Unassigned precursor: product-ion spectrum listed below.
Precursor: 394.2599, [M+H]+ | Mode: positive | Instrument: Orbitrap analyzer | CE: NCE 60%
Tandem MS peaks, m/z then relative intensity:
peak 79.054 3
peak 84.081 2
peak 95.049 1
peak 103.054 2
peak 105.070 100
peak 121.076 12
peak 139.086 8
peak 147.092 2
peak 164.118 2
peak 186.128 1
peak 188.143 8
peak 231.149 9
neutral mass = 393.2529
precursor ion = C23H32N5O+
fragments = 231.149 C14H19N2O+; 121.076 C7H9N2+; 105.070 C8H9+
formula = C23H31N5O
rdbe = 11
groups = tertiary amine; urea; benzene ring; pyridine; piperidine; piperazine
name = N-[1-(2-phenylethyl)piperidin-4-yl]-4-(pyridin-2-yl)piperazine-1-carboxamide
smiles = O=C(NC1CCN(CCc2ccccc2)CC1)N1CCN(c2ccccn2)CC1
